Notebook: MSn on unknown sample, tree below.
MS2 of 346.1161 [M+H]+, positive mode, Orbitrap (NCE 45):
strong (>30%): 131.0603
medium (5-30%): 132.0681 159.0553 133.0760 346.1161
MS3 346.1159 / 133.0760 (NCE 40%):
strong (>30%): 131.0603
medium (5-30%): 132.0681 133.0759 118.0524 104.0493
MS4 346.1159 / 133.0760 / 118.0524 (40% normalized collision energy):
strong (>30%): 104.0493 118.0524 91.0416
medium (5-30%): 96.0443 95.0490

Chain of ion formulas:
C18H15F3N3O+, minus C10H6F3NO gives C8H9N2+, minus CH3 gives C7H6N2+
1. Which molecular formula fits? C18H14F3N3O
2. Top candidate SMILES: O=C(Cc1c[nH]c2ncccc12)N1CCc2c1cccc2C(F)(F)F
